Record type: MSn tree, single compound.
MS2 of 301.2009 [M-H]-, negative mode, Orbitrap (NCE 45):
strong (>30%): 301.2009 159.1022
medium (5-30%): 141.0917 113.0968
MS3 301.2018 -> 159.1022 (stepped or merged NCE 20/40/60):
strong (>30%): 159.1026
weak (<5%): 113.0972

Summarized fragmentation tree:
C16H29O5- -(C8H14O2)-> C8H15O3-
Q: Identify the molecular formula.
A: C16H30O5
Q: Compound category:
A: Fatty Acyls / Fatty acids and conjugates
Q: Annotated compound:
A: Gemcabene
Q: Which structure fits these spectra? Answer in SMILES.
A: CC(C)(CCCCOCCCCC(C)(C)C(=O)O)C(=O)O
